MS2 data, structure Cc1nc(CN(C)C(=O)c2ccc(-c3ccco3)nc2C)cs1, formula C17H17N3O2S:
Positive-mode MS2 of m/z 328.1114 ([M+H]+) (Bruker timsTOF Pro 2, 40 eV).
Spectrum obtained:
103.054=15
112.022=3
130.065=26
131.049=8
140.050=7
158.060=79
186.055=100
CCS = 177.3
